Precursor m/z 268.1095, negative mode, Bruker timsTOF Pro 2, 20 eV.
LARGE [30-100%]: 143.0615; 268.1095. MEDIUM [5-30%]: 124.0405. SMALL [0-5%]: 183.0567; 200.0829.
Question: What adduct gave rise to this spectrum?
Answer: [M-H]-
Question: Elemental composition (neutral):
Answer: C15H15N3O2
Question: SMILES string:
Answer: O=C(CNC(=O)C1CC1)Nc1cnc2ccccc2c1
